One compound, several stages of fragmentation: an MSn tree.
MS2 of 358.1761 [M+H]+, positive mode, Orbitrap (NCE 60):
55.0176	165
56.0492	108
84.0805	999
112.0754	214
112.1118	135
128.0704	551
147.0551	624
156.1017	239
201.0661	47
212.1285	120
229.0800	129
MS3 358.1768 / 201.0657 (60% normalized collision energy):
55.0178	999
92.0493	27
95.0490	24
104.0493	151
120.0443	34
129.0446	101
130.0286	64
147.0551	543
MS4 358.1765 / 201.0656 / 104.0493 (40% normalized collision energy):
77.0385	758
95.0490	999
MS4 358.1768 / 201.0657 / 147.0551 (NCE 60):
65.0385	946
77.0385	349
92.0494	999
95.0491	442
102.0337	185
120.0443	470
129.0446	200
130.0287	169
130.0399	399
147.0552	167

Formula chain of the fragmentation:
C19H24N3O4+, minus C8H15NO2 gives C11H9N2O2+, minus C4H3NO2 gives C7H6N+
C19H24N3O4+, minus C8H15NO2 gives C11H9N2O2+, minus C3H2O gives C8H7N2O+
Q: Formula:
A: C19H23N3O4
Q: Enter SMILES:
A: CCOC(=O)C1CCCN(C(=O)CCn2cnc3ccccc3c2=O)C1
